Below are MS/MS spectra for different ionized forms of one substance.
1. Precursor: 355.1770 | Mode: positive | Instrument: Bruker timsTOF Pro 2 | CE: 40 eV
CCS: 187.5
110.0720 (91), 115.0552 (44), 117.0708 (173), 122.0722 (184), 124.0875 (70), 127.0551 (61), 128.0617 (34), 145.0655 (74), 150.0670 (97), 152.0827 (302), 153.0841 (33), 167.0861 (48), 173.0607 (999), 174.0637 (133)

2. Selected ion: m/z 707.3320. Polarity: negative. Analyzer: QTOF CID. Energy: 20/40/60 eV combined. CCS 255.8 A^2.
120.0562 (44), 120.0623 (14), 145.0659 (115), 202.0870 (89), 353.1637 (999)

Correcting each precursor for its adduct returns 354.1697 from 355.1770 as [M+H]+, 354.1696 from 707.3320 as [2M-H]-.
{"formula": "C19H22N4O3", "fragments": "from the [M+H]+ precursor, 173.0607 C11H9O2+, 152.0827 C7H10N3O+, 150.0670 C7H8N3O+, 122.0722 C6H8N3+, 117.0708 C9H9+", "smiles": "C1(CN(C)C(=O)c2oc3ccccc3c2CC)OCCC1c1ncn[nH]1"}
